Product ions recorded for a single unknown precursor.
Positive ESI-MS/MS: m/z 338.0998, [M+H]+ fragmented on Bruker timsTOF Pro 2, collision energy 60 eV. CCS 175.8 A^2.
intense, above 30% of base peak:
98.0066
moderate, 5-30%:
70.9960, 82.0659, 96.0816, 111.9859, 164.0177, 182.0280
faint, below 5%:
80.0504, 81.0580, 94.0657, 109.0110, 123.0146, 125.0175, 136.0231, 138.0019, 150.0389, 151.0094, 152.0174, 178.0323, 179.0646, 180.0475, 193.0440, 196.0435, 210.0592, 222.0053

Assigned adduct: [M+H]+. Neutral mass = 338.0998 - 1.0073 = 337.0925 Da.
With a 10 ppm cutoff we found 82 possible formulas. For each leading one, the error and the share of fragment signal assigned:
C12H20FN3O3S2 -1.4 ppm, 99%
C15H19N3O2S2 +1.9 ppm, 100%
C10H14F3N7OS -2.2 ppm, 100%
C11H15F3N5O2P +2.9 ppm, 100%
C13H21FNO4PS +3.6 ppm, 99%
Fragment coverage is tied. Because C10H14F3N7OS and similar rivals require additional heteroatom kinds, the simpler C15H19N3O2S2 is chosen (+1.9 ppm; RDBE 8).
Proposed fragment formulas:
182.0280 C8H8NO2S+, loss of C7H12N2S
164.0177 C8H6NOS+, loss of C7H14N2OS
152.0174 C7H6NOS+, loss of C8H14N2OS
111.9859 C4H2NOS+, loss of C11H18N2OS
98.0066 C4H4NS+, loss of C11H16N2O2S
96.0816 C6H10N+, loss of C9H10N2O2S2
82.0659 C5H8N+, loss of C10H12N2O2S2
Parts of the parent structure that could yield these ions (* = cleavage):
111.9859 *C(=O)c1csc(*)n1
98.0066 *Cc1cncs1
96.0816 *CN1CCC(*)CC1
82.0659 *C1CCN(*)CC1
Annotated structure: ethyl 2-{1-[(1,3-thiazol-5-yl)methyl]piperidin-4-yl}-1,3-thiazole-4-carboxylate (C15H19N3O2S2), CCOC(=O)c1csc(C2CCN(Cc3cncs3)CC2)n1
